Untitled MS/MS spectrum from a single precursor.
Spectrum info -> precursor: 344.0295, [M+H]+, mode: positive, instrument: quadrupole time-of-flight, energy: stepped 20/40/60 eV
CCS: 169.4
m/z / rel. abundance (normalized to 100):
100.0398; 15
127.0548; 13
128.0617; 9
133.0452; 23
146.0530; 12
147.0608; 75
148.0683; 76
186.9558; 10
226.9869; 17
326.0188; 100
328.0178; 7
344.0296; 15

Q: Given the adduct [M+H]+, what is the neutral mass? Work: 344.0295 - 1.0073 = 343.0222 Da.
Allowing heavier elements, C14H15BrFNO3 fits at +0.8 ppm (RDBE 7).
Fragment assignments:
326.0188 C14H14BrFNO2+, loss of water (H2O)
226.9869 C10H9BrF+, loss of C4H7NO3
148.0683 C10H9F+, loss of C4H7BrNO3
147.0608 C10H8F+, loss of C4H8BrNO3
133.0452 C9H6F+, loss of C5H10BrNO3
Fragments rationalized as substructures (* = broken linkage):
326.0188 *C(=O)CCC(=O)N1CCCC1c1cc(F)cc(Br)c1
226.9869 *CCCC(*)c1cc(F)cc(Br)c1
Verdict: 4-[2-(3-bromo-5-fluorophenyl)pyrrolidin-1-yl]-4-oxobutanoic acid, formula C14H15BrFNO3, SMILES O=C(O)CCC(=O)N1CCCC1c1cc(F)cc(Br)c1.
